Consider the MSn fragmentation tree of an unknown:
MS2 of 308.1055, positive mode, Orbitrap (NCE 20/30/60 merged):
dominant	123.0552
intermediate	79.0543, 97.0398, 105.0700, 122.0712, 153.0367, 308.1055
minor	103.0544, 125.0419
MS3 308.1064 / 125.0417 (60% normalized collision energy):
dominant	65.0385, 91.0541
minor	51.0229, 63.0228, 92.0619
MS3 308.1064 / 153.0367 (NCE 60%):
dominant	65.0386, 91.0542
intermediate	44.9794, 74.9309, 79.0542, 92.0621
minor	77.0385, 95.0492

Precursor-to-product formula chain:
C14H18N3O3S+, minus C7H9N3O3 gives C7H9S+
C14H18N3O3S+, minus C6H9N3O2 gives C8H9OS+
Question: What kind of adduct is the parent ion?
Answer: [M+H]+
Question: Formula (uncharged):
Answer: C14H17N3O3S
Question: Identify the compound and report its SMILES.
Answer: Cc1ccc(C)c(S(=O)(=O)NCCn2ncccc2=O)c1
